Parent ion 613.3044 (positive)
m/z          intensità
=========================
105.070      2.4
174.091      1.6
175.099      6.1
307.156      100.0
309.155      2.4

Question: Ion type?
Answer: [2M+H]+
Question: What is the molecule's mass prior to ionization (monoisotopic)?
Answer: 306.1481
Question: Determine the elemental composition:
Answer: C18H18N4O
Question: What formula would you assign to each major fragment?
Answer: 307.156 C18H19N4O+; 175.099 C9H11N4+
Question: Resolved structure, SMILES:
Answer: Cc1ccccc1CC(=O)Nc1cccc(-c2nncn2C)c1
Question: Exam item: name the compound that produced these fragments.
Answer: N-[3-(4-methyl-4H-1,2,4-triazol-3-yl)phenyl]-2-(2-methylphenyl)acetamide
Question: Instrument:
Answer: Bruker timsTOF Pro 2
Question: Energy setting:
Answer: 60 eV
Question: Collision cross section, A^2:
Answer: 244.4
